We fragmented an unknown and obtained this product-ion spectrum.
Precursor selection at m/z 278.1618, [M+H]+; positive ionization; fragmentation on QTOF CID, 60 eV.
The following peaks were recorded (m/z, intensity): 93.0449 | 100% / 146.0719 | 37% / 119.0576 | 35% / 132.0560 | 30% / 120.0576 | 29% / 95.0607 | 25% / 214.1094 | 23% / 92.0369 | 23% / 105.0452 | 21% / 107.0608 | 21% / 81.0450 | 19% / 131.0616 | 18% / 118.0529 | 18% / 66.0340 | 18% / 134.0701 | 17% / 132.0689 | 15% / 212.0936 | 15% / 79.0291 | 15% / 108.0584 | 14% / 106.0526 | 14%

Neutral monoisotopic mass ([M+H]+): 278.1618 - 1.0073 = 277.1545 Da
My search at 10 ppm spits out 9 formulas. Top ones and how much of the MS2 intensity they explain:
C10H20FN5O3 -1.8 ppm, 45%
C13H19N5O2 +2.3 ppm, 79%
C11H24N3O3P -3.6 ppm, 50%
Highest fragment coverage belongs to C13H19N5O2, which deviates by +2.3 ppm and has RDBE 7.
Formulas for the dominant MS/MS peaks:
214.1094 C11H12N5+, loss of C2H8O2
146.0719 C8H8N3+, loss of C5H12N2O2
132.0560 C7H6N3+, loss of C6H14N2O2
120.0576 C6H6N3+, loss of C7H14N2O2
93.0449 C5H5N2+, loss of C8H15N3O2
Each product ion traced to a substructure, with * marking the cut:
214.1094 *C(*)CN(C)c1ccc(-n2ccc(C)n2)nn1
120.0576 *CN(C)c1ccc(*)nn1
We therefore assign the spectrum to COCC(O)CN(C)c1ccc(-n2ccc(C)n2)nn1, a compound of formula C13H19N5O2.
